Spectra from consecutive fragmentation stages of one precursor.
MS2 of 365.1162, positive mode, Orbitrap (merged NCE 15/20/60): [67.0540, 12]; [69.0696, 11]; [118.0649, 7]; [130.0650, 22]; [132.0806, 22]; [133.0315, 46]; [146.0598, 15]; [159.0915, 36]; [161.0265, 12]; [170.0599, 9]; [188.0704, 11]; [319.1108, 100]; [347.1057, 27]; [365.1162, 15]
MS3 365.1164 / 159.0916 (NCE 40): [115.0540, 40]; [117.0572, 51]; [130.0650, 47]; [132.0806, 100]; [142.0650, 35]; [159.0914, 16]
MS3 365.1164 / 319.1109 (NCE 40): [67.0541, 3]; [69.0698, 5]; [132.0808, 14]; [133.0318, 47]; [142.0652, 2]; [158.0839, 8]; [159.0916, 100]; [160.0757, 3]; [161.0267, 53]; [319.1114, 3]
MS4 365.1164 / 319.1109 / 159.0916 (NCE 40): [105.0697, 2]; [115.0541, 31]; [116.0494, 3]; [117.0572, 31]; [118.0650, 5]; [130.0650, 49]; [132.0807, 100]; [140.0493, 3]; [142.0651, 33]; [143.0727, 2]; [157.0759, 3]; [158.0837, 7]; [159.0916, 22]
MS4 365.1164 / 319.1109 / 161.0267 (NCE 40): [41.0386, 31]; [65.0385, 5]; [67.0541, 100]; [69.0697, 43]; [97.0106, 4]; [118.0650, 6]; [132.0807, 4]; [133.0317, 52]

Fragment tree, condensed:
C17H21N2O5S+, minus C7H10O5S gives C10H11N2+
C17H21N2O5S+, minus CH2O2 gives C16H19N2O3S+, minus C6H8O3S gives C10H11N2+
C17H21N2O5S+, minus CH2O2 gives C16H19N2O3S+, minus C10H10N2 gives C6H9O3S+
adduct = [M+H]+
formula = C17H20N2O5S
smiles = O=C(CC1CCS(=O)(=O)C1)NC(Cc1c[nH]c2ccccc12)C(=O)O
